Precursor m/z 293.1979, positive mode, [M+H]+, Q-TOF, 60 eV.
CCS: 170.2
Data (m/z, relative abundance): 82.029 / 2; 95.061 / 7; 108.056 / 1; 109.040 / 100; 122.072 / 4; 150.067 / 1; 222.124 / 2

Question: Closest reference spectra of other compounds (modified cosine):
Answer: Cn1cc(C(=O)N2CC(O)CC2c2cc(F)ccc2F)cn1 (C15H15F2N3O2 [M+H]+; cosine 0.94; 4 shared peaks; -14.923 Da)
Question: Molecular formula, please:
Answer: C15H24N4O2
Question: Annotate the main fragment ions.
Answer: 122.072 C6H8N3+, 109.040 C5H5N2O+
Question: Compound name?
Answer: 4-[(2S,4S)-4-methoxy-2-[(pyrrolidin-1-yl)methyl]pyrrolidine-1-carbonyl]-1-methyl-1H-pyrazole
Question: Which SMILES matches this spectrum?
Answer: COC1CC(CN2CCCC2)N(C(=O)c2cnn(C)c2)C1
